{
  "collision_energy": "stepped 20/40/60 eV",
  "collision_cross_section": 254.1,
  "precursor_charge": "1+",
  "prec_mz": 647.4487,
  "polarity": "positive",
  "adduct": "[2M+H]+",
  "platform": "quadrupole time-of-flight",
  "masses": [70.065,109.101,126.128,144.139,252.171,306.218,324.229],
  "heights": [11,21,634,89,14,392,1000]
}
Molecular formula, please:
C17H29N3O3
Please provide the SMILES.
Cc1noc(C)c1CCCNC(=O)N1CC(C)(C)OC(C)(C)C1
